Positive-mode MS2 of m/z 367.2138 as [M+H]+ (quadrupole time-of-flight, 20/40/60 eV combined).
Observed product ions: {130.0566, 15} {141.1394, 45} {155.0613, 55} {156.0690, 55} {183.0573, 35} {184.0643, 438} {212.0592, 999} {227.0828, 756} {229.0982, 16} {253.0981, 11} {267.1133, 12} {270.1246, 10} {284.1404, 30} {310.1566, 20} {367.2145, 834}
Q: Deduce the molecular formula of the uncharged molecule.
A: C21H26N4O2
Q: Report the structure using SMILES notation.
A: COc1ccccc1Nc1ncccc1C(=O)N1CCCN(C2CC2)CC1
Q: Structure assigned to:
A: 3-(4-cyclopropyl-1,4-diazepane-1-carbonyl)-N-(2-methoxyphenyl)pyridin-2-amine
